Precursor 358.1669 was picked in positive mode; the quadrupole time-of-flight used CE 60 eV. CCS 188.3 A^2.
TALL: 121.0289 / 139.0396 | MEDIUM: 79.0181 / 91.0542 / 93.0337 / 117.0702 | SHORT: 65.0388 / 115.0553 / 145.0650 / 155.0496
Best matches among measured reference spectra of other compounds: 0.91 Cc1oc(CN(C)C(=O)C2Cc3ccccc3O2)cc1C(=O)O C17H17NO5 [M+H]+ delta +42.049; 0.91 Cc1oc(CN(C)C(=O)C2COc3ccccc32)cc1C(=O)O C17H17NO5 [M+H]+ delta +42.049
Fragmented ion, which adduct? [M+H]+
Formulas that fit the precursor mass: C11H28N5O4PS (-0.9 ppm), C21H19N5O (+1.9 ppm), C13H20F5N5O (+2.3 ppm), C15H26F3NO3S (+3.0 ppm), C20H23NO5 (+5.6 ppm); 53 CHNOPSFCl formulas within 10 ppm
Identify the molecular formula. C20H23NO5
Can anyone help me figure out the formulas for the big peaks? 139.0396 C7H7O3+, 121.0289 C7H5O2+, 93.0337 C6H5O+, 91.0542 C7H7+, 79.0181 C5H3O+
Anyone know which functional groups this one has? carboxylic acid; amide; benzene ring; furan
Elucidated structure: C1CCC(C(=O)N(C)Cc2cc(C(=O)O)c(C)o2)C(c2ccccc2)O1
